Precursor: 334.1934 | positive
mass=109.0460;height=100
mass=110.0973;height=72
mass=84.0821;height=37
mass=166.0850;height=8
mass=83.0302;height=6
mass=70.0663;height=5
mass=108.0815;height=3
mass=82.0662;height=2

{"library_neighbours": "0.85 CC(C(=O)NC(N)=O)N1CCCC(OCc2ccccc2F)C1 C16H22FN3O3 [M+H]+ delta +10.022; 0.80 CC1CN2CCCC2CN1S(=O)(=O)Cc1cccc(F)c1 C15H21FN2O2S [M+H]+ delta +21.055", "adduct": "[M+H]+", "formula": "C18H24FN3O2", "fragments": "110.0973 C7H12N+; 109.0460 C7H6F+; 84.0821 C5H10N+; 70.0663 C4H8N+", "diagnostic_ions": "109.0460 = fluorobenzyl; 84.0821 = tetrahydropyridinium (piperidine type); 70.0663 = pyrrolinium (proline/pyrrolidine immonium)", "groups": "amide, tertiary amine, benzene ring, piperidine, pyrrolidine, aryl fluoride", "smiles": "NC(=O)C1CCCN1C1CCN(C(=O)Cc2ccccc2F)CC1", "name": "1-{1-[2-(2-fluorophenyl)acetyl]piperidin-4-yl}pyrrolidine-2-carboxamide", "instrument": "Bruker timsTOF Pro 2", "collision_energy": "60 eV", "ccs": "176.1"}
